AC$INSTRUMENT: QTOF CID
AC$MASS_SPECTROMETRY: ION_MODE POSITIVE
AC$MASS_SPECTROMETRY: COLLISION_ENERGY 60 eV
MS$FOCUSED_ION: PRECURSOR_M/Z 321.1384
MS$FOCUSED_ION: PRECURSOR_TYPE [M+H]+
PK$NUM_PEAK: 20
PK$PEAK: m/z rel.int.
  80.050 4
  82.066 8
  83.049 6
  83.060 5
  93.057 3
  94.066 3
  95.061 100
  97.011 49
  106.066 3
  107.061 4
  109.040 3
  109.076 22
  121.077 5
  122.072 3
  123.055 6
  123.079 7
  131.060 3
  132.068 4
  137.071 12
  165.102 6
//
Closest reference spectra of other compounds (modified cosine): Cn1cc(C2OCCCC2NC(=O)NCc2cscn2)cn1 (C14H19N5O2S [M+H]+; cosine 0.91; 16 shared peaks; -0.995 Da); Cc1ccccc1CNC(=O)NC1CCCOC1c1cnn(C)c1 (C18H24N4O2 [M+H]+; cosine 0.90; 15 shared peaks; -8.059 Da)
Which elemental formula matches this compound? C15H20N4O2S
Fragmentation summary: 109.076 C6H9N2+; 97.011 C5H5S+; 95.061 C5H7N2+
Annotated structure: n1(C)cc(C2OCCCC2NC(=O)NCc2ccsc2)cn1
Name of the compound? 1-[(2R,3S)-2-(1-methyl-1H-pyrazol-4-yl)oxan-3-yl]-3-[(thiophen-3-yl)methyl]urea
